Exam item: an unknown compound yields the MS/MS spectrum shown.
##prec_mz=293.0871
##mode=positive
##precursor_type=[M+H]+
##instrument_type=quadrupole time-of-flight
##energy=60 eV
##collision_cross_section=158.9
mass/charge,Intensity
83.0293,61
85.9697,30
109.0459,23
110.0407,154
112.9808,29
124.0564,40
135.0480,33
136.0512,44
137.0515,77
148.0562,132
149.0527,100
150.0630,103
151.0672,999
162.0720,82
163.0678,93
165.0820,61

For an [M+H]+ ion, the uncharged species has mass 293.0871 - 1.0073 = 292.0798 Da.
47 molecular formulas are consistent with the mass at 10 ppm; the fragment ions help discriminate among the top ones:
C13H13FN4OS +1.4 ppm, 100%
C10H14F2N4O2S -2.5 ppm, 100%
C8H8F4N8 -3.4 ppm, 97%
C11H18FN2O2PS -4.2 ppm, 100%
Equal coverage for C13H13FN4OS and C10H14F2N4O2S in the MS/MS; the formula we report is C13H13FN4OS (+1.4 ppm, RDBE 9).
Top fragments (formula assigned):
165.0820 C9H10FN2+, loss of C4H4N2OS
163.0678 C9H8FN2+, loss of C4H6N2OS
162.0720 C10H9FN+, loss of C3H5N3OS
151.0672 C8H8FN2+, loss of C5H6N2OS
148.0562 C9H7FN+, loss of C4H7N3OS
137.0515 C7H6FN2+, loss of C6H8N2OS
110.0407 C6H5FN+, loss of C7H9N3OS
Bond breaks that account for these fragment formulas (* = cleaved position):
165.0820 *N1CCCN(*)c2cc(F)ccc21
163.0678 *N1CCCN(*)c2cc(F)ccc21
162.0720 *CCCN(C)c1ccc(F)cc1*
148.0562 *CCN(C)c1ccc(F)cc1*
Final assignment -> 7-fluoro-1-methyl-5-(1,2,5-thiadiazole-3-carbonyl)-2,3,4,5-tetrahydro-1H-1,5-benzodiazepine, C13H13FN4OS, CN1CCCN(C(=O)c2cnsn2)c2cc(F)ccc21
